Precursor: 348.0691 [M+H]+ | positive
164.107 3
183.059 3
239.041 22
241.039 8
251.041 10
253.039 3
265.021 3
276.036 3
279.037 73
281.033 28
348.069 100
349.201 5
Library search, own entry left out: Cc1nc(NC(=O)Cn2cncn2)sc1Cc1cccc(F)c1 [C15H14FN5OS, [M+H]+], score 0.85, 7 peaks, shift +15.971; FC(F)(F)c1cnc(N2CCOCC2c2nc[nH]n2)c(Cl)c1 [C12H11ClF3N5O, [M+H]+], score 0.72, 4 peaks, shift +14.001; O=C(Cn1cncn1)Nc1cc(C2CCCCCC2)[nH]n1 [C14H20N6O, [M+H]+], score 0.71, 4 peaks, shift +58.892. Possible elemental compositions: C14H19Cl2N3OS (-2.2 ppm), C15H14ClN5OS (+3.1 ppm), C12H9F4N5O3 (-6.7 ppm), C10H8F3N7O4 (+8.2 ppm), C17H17NO3S2 (-9.1 ppm); 102 CHNOPSFCl formulas within 10 ppm. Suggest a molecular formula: C15H14ClN5OS. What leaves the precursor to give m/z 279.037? C2H3N3. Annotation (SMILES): n1cnn(CC(=O)Nc2nc(C)c(Cc3ccccc3Cl)s2)c1. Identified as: N-{5-[(2-chlorophenyl)methyl]-4-methyl-1,3-thiazol-2-yl}-2-(1H-1,2,4-triazol-1-yl)acetamide. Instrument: Bruker timsTOF Pro 2. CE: 20 eV. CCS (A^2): 179.7.
